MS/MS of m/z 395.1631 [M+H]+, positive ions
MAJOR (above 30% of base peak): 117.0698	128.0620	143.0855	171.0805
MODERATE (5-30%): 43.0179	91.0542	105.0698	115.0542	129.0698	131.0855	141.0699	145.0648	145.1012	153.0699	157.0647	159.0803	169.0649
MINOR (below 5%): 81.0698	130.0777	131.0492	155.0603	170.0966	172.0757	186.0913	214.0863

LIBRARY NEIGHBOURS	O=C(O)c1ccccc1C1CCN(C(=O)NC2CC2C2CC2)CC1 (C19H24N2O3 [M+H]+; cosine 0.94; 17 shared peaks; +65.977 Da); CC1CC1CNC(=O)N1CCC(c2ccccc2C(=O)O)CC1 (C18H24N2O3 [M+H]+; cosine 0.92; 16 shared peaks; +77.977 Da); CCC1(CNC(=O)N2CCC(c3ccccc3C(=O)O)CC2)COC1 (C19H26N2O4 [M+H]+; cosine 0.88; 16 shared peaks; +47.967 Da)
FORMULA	C19H26N2O5S
DIAGNOSTIC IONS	91.0542 = benzyl/tropylium
SMILES	O=C(O)c1ccccc1C1CCN(C(=O)NCC2CCCCS2(=O)=O)CC1
INSTRUMENT	Orbitrap ID-X
COLLISION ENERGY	60% (normalized)
